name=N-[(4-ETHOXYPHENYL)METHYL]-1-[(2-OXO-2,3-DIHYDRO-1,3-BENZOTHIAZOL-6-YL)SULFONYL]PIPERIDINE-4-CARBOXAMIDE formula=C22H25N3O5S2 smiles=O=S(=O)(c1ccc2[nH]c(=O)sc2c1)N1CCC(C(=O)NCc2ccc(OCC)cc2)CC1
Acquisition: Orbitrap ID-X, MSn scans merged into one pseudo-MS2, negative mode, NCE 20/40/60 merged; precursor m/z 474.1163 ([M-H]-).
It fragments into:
+++, >30%: [148.9939	151.9813	164.9890]
++, 5-30%: [41.9984	56.9803	64.0192	65.9984	104.9805	105.9883	108.9754	124.9940	136.9941]
